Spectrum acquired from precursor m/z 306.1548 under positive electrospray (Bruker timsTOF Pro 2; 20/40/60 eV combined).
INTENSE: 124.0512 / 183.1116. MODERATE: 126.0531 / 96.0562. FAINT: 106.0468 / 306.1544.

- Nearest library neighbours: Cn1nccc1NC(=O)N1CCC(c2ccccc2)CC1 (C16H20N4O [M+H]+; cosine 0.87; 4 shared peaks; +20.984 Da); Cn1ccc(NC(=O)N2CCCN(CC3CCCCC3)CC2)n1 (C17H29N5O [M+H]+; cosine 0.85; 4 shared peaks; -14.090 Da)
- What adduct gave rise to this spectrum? [M+H]+
- Which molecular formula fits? C12H18F3N5O
- Interpreted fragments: 183.1116 C7H14F3N2+, 126.0531 C4H7F3N+, 124.0512 C5H6N3O+
- If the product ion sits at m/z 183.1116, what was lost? C5H5N3O
- Molecular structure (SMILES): C1CN(C(=O)Nc2ccn(C)n2)CC(C)N1CC(F)(F)F
